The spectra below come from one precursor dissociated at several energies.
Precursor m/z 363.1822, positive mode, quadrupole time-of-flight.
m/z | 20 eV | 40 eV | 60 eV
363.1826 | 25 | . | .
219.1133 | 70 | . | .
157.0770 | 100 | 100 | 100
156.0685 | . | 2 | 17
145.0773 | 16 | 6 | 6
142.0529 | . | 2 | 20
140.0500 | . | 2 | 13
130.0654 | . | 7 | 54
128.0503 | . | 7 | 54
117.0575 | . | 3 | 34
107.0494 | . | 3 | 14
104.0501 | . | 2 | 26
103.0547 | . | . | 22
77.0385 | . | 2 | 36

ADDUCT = [M+H]+
FRAGMENTS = 219.1133 C12H15N2O2+; 157.0770 C10H9N2+; 156.0685 C10H8N2+; 145.0773 C9H9N2+; 142.0529 C9H6N2+; 140.0500 C10H6N+; 130.0654 C9H8N+; 128.0503 C9H6N+
FORMULA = C21H22N4O2
SMILES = CN(Cc1cnn(-c2ccccc2)c1)C(=O)NCC1Cc2ccccc2O1
